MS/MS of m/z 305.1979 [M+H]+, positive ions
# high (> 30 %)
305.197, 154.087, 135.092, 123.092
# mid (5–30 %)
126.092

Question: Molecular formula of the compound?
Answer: C16H24N4O2
Question: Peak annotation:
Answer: 154.087 C8H12NO2+; 135.092 C8H11N2+; 123.092 C7H11N2+
Question: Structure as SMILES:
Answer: CCC(C(=O)NCc1cccnc1N(C)C)N1CCCC1=O
Question: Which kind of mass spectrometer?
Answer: Bruker timsTOF Pro 2
Question: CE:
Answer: 20 eV
Question: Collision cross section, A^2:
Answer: 170.4
